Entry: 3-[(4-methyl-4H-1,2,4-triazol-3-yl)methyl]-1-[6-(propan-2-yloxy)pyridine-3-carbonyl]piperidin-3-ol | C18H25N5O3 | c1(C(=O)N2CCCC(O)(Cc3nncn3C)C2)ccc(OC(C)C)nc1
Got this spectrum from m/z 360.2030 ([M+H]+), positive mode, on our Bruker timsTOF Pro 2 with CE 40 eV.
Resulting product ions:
big peaks (>30%)	122.024 [C6H4NO2+] / 179.130 [C9H15N4+] / 197.140 [C9H17N4O+]
mid-size peaks (5-30%)	96.081 [C6H10N+] / 98.072 [C4H8N3+] / 150.103 [C8H12N3+] / 84.056 [C3H6N3+] / 94.029 [C5H4NO+]
CCS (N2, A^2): 192.6
